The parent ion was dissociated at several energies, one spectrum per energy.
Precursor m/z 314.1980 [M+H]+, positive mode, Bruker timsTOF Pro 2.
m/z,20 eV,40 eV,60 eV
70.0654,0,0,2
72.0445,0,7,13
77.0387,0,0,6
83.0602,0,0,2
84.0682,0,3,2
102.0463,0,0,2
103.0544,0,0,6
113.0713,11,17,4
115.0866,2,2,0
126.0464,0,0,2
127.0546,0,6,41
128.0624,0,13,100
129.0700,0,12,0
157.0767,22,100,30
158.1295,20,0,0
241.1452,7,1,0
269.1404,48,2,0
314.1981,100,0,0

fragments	269.1404 C15H17N4O+, 158.1295 C7H16N3O+, 157.0767 C10H9N2+, 113.0713 C5H9N2O+, 72.0445 C3H6NO+
formula	C17H23N5O
smiles	CN(C)C(=O)N1CCN(Cc2cc(-c3ccccc3)[nH]n2)CC1
name	N,N-dimethyl-4-[(5-phenyl-1H-pyrazol-3-yl)methyl]piperazine-1-carboxamide
